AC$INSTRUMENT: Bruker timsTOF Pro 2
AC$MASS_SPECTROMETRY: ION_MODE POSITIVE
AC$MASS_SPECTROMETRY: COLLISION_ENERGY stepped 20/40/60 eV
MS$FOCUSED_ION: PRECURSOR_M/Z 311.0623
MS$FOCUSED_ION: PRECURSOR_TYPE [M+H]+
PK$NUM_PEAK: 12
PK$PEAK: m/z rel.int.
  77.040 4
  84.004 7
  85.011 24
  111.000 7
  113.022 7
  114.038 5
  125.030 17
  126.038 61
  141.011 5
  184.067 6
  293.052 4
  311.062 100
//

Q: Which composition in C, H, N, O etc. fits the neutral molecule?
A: C14H15ClN2O2S
Q: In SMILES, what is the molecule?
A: Cc1nc(CCNC(=O)COc2ccccc2Cl)cs1
